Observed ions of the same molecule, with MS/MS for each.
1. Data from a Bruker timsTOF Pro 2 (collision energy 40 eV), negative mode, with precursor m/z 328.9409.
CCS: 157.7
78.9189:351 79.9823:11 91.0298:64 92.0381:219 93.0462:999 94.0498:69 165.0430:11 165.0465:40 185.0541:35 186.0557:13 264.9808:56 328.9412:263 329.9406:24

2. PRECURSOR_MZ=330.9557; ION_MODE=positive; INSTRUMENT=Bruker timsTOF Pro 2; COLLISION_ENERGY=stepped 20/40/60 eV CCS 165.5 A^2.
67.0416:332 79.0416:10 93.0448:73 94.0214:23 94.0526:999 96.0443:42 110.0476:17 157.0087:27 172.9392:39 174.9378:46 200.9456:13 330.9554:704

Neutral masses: 329.9482 from 328.9409 as [M-H]-, 329.9484 from 330.9557 as [M+H]+.
1. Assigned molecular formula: C11H8BrFN2O2S
2. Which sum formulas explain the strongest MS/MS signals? from the [M+H]+ precursor, 172.9392 C6H3BrF+; 94.0526 C5H6N2+; 93.0448 C5H5N2+
3. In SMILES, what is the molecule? O=S(=O)(Nc1ccncc1)c1ccc(F)c(Br)c1
